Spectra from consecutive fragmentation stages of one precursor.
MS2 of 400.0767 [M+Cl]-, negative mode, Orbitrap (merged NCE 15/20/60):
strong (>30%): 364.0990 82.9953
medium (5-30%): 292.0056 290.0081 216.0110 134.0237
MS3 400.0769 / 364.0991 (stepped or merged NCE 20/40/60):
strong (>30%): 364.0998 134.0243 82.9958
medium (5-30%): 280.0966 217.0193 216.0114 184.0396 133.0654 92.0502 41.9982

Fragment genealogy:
C21H19ClNO3S-, minus ClH gives C21H18NO3S-
1. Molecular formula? C21H19NO3S
2. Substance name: N-[3-[2-(3,4-dimethylphenyl)-2-oxoethoxy]phenyl]thiophene-2-carboxamide
3. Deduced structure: Cc1ccc(C(=O)COc2cccc(NC(=O)c3cccs3)c2)cc1C
